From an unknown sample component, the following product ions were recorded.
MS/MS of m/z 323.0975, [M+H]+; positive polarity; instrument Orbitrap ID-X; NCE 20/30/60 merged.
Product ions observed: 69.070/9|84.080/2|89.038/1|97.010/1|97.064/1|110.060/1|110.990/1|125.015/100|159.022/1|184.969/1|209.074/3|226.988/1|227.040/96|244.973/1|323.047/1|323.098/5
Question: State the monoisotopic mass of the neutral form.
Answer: 322.0907
Question: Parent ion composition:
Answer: C16H20ClN2OS+
Question: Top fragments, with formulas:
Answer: 227.040 C10H12ClN2S+; 125.015 C7H6Cl+; 69.070 C5H9+
Question: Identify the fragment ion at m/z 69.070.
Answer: C5H9+
Question: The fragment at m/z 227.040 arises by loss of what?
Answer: C6H8O
Question: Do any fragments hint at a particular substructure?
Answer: 125.015 = chlorobenzyl
Question: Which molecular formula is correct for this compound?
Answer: C16H19ClN2OS
Question: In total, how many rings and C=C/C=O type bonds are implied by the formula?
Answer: 8
Question: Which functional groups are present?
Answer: amide, thioether, benzene ring, aryl chloride
Question: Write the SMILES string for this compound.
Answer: O=C(C1CCCC1)N1CCN=C1SCc1ccc(Cl)cc1
